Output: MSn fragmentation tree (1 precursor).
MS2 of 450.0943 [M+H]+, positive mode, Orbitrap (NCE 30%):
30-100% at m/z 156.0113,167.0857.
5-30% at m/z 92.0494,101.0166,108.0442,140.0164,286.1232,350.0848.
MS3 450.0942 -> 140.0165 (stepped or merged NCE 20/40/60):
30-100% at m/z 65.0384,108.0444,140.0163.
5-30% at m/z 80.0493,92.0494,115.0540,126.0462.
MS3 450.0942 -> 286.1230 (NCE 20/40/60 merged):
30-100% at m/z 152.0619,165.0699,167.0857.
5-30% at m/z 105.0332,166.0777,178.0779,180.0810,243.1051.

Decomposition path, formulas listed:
C23H20N3O3S2+ -(C17H14N2O2S)-> C6H6NOS+
C23H20N3O3S2+ -(C3H4N2O2S2)-> C20H16NO+
{"formula": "C23H19N3O3S2", "smiles": "c1ccccc1C(C(=O)Nc1ccc(S(=O)(=O)Nc2nccs2)cc1)c1ccccc1"}
